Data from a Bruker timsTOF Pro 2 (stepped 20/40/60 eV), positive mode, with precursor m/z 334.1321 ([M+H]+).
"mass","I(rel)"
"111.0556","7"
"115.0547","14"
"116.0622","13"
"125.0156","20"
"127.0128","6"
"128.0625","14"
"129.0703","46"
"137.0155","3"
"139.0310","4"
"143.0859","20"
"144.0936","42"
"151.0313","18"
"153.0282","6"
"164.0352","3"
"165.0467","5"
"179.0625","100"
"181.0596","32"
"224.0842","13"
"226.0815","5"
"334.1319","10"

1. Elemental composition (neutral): C17H20ClN3O2
2. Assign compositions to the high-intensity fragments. 179.0625 C11H12Cl+; 144.0936 C11H12+; 129.0703 C10H9+
3. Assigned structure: Cc1noc(CCNC(=O)C2(c3cccc(Cl)c3)CC(C)C2)n1
